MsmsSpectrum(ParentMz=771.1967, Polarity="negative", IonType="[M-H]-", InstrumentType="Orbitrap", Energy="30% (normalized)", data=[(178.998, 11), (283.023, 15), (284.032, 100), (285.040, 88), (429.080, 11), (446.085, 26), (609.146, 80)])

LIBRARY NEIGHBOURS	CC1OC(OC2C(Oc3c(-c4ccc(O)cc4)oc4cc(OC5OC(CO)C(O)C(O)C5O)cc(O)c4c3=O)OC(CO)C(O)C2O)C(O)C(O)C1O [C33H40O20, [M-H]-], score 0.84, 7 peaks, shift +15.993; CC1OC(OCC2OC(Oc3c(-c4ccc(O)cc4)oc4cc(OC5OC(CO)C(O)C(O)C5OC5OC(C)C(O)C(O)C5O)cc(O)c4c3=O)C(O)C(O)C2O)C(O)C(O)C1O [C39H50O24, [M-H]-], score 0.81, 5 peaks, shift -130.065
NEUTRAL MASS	772.2062
FORMULA	C33H40O21
FRAGMENTS	609.146 C27H29O16-; 446.085 C21H18O11-; 285.040 C15H9O6-; 284.032 C15H8O6-; 283.023 C15H7O6-
CLASS	Flavonoids
NP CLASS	Shikimates and Phenylpropanoids / Flavonoids / Flavonols
GROUPS	phenol, alcohol, glycoside, benzene ring
SMILES	O=c1c(OC2OC(CO)C(O)C(O)C2OC2OC(CO)C(O)C(O)C2O)c(-c2ccc(O)cc2)oc2cc(OC3OC(CO)C(O)C(O)C3O)cc(O)c12
NAME	Kaempferol 3-sophoroside-7-glucoside
